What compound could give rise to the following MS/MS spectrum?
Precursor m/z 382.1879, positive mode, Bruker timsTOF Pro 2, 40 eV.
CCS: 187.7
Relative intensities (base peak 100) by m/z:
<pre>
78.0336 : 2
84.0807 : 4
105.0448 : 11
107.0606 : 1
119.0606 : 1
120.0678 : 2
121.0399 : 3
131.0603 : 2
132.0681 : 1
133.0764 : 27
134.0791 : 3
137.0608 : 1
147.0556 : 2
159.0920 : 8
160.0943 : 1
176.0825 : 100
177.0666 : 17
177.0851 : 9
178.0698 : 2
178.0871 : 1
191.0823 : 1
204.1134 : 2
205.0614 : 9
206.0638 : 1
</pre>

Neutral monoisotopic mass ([M+H]+): 382.1879 - 1.0073 = 381.1806 Da
60 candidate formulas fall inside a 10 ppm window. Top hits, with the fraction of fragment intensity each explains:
C11H25FN9O3P +1.1 ppm, 98%
C20H23N5O3 +1.4 ppm, 98%
C17H24FN5O4 -1.6 ppm, 99%
C14H24N9O2P +4.1 ppm, 100%
Parsimony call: C20H23N5O3 (+1.4 ppm, RDBE 12) beats C14H24N9O2P, which covers the fragments equally but needs more heteroatom kinds.
Consistent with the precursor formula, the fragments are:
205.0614 C10H9N2O3+, loss of C10H15N3
177.0666 C9H9N2O2+, loss of C11H15N3O
176.0825 C9H10N3O+, loss of C11H14N2O2
159.0920 C10H11N2+, loss of C10H13N3O3
133.0764 C8H9N2+, loss of C12H15N3O3
105.0448 C6H5N2+, loss of C14H19N3O3
84.0807 C5H10N+, loss of C15H14N4O3; tetrahydropyridinium (piperidine type)
Bond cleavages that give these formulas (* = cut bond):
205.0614 *c1nc(-c2ccc(OC)c(OC)c2)no1
159.0920 *CCC(CC*)Nc1cccnc1
105.0448 *C(*)Nc1cccnc1
84.0807 *C1CCN(*)CC1
Structure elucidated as COc1ccc(-c2noc(N3CCC(Nc4cccnc4)CC3)n2)cc1OC; its formula is C20H23N5O3.
